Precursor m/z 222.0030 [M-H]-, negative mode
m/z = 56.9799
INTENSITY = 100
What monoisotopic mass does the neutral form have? 223.0103. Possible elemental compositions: C10H6FNO2S (-0.2 ppm), C5H7ClFN5S (+3.6 ppm), C7H4F3NO4 (+4.6 ppm); 5 CHNOPSFCl formulas within 5 ppm. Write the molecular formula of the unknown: C10H6FNO2S. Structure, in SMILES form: O=C(O)c1cnc(-c2ccccc2F)s1. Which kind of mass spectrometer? Orbitrap ID-X. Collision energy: NCE 60%.
